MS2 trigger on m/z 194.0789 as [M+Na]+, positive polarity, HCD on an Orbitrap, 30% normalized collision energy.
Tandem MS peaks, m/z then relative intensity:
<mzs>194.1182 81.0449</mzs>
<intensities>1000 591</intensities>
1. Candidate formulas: C8H13NO3 (+0.8 ppm)
2. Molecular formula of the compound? C8H13NO3
3. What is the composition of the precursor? C8H13NNaO3+
